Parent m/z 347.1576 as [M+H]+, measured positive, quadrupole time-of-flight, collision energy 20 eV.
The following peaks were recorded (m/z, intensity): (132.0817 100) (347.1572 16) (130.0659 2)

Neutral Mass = 346.1493
Formula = C19H20F2N2O2
Smiles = Cc1ccc(NC(=O)C2Cc3ccccc3CN2)cc1OCC(F)F
Name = N-[3-(2,2-difluoroethoxy)-4-methylphenyl]-1,2,3,4-tetrahydroisoquinoline-3-carboxamide
